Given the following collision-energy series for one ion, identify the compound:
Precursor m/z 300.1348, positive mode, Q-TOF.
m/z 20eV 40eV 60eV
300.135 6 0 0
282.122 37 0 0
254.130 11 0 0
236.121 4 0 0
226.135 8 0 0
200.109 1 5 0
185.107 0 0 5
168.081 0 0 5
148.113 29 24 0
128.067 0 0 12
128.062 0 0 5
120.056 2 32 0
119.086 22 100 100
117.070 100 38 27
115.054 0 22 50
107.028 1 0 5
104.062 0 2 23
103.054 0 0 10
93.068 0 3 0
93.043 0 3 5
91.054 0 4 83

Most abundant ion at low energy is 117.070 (C9H9+); at high energy it is 119.086 (C9H11+).
Give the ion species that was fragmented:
[M+H]+
What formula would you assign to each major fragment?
254.130 C15H16N3O+, 148.113 C10H14N+, 120.056 C6H6N3+, 119.086 C9H11+, 117.070 C9H9+, 115.054 C9H7+, 104.062 C8H8+, 91.054 C7H7+
Formula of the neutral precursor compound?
C16H17N3O3
Canonical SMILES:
c1nc(C(=O)O)cnc1C(=O)N(C)Cc1cc(C)ccc1C
Can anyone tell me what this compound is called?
5-{[(2,5-dimethylphenyl)methyl](methyl)carbamoyl}pyrazine-2-carboxylic acid
